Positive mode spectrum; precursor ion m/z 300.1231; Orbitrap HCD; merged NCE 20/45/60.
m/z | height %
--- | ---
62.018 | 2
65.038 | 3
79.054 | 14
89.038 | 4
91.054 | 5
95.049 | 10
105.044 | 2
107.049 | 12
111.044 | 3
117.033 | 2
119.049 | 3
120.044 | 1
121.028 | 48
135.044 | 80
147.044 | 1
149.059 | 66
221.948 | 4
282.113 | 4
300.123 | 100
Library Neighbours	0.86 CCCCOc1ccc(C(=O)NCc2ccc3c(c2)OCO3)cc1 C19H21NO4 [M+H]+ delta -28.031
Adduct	[M+H]+
Candidate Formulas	C17H17NO4 (+0.2 ppm), C10H23ClN3O3P (-2.4 ppm), C12H18ClN5O2 (+3.1 ppm), C14H18FNO5 (-3.6 ppm), C18H18FNS (+4.8 ppm); 17 CHNOPSFCl formulas within 5 ppm
Formula	C17H17NO4
Rdbe	10
Smiles	CCOc1ccc(C(=O)NCc2cccc(C(=O)O)c2)cc1
